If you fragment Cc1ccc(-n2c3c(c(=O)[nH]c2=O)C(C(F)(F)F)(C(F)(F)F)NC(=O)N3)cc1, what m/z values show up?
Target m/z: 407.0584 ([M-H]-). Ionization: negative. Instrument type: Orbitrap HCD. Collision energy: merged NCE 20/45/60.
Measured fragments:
407.057;340 <C15H9F6N4O3->
337.053;382
294.048;39
230.998;95 <C6HF6N2O->
187.993;999
160.995;88
152.018;36
131.060;60
68.995;123 <CF3->
65.998;127
41.998;401 <CNO->
